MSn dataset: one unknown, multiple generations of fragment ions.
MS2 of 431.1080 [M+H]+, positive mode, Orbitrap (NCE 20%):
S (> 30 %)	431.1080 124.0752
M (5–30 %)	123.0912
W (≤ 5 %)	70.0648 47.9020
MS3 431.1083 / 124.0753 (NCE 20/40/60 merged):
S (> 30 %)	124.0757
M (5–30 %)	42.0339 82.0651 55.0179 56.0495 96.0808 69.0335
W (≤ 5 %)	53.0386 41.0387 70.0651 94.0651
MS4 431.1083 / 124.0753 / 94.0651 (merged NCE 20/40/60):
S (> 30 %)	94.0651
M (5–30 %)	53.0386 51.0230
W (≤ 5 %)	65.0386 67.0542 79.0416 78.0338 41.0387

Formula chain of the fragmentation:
C21H18ClF2N4O2+, minus C14H8ClF2N3O gives C7H10NO+, minus CH2O gives C6H8N+
FORMULA	C21H17ClF2N4O2
SMILES	C=CC(=O)N1CCN(c2ncnc3c(F)c(-c4c(O)cccc4F)c(Cl)cc23)CC1
